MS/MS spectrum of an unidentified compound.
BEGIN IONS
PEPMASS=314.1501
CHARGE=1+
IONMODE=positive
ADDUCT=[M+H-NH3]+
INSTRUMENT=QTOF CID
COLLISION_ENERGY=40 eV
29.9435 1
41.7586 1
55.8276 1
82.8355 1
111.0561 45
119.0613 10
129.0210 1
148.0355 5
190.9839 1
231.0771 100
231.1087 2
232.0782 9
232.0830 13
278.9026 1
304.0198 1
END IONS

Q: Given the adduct [M+H-NH3]+, what is the neutral mass? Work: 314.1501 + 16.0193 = 330.1694 Da.
Mass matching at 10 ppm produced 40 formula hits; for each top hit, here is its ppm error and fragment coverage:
C17H22N4O3 +0.6 ppm, 88%
C12H25F3N4OS -2.3 ppm, 89%
C13H26F3N2O2P +2.9 ppm, 90%
C12H23ClN8O +3.1 ppm, 88%
C12H22F4N4O2 +4.5 ppm, 89%
Fragment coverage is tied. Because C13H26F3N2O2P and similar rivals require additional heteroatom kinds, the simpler C17H22N4O3 is chosen (+0.6 ppm; RDBE 9).
Fragment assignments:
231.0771 C12H11N2O3+, loss of C5H9N
111.0561 C5H7N2O+, loss of C12H13NO2
Substructures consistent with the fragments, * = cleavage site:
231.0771 *C(=O)c1ccc(OCc2noc(CC)n2)cc1
111.0561 *Cc1noc(CC)n1
Output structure CCc1nc(COc2ccc(C(=O)NCC(N)C3CC3)cc2)no1, formula C17H22N4O3.
